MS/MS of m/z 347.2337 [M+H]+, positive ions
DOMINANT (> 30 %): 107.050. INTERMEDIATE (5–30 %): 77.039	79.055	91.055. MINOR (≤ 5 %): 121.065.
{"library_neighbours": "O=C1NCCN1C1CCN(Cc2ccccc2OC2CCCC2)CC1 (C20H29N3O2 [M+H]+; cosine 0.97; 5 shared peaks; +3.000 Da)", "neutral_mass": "346.2256", "candidate_formulas": "C13H30N8OS (+0.3 ppm), C17H31FN2O4 (-1.0 ppm), C20H30N2O3 (+2.3 ppm), C17H31F5O (-8.9 ppm), C25H30O (-9.4 ppm); 19 CHNOPSFCl formulas within 10 ppm", "formula": "C20H30N2O3", "smiles": "COC1CC(C(=O)N2CCCC2)N(Cc2ccccc2OC(C)C)C1", "name": "(2S,4S)-4-methoxy-1-{[2-(propan-2-yloxy)phenyl]methyl}-2-(pyrrolidine-1-carbonyl)pyrrolidine", "instrument": "Bruker timsTOF Pro 2", "collision_energy": "60 eV", "ccs": "180.4"}
